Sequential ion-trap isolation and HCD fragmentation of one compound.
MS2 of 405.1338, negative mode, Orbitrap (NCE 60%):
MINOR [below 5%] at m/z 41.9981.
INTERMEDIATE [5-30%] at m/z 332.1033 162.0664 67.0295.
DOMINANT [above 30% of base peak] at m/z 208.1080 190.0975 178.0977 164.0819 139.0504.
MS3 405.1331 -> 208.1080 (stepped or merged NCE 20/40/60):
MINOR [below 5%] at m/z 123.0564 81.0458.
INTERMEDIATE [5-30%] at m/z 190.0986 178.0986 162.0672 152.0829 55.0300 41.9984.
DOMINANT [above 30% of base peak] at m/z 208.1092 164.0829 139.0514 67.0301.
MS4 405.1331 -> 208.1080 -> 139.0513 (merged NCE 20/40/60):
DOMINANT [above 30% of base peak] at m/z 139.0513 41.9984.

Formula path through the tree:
C19H22ClN4O4- -(C9H8ClNO2)-> C10H14N3O2-
ADDUCT: [M-H]-
FORMULA: C19H23ClN4O4
SMILES: Clc1cc(NC(=O)Cn2c(N3CCOCC3)nc(CC)cc2=O)ccc1OC
NAME: N-(3-CHLORO-4-METHOXYPHENYL)-2-[4-ETHYL-2-(MORPHOLIN-4-YL)-6-OXO-1,6-DIHYDROPYRIMIDIN-1-YL]ACETAMIDE
